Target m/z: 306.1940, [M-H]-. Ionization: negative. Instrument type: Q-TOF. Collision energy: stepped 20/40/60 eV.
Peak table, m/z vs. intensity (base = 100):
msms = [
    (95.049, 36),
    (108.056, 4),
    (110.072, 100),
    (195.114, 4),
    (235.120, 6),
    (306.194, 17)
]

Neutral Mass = 307.2008
Precursor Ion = C15H24N5O2-
Fragments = 235.120 C11H15N4O2-, 195.114 C10H15N2O2-, 110.072 C5H8N3-, 108.056 C5H6N3-, 95.049 C6H7O-
Neutral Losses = C4H9N (pyrrolidine) to 235.120
Formula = C15H25N5O2
Rdbe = 6
Groups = amide; urea; pyrrolidine; pyrazole
Smiles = Cc1cc(NC(=O)NC(C(=O)N2CCCC2)C(C)C)n(C)n1
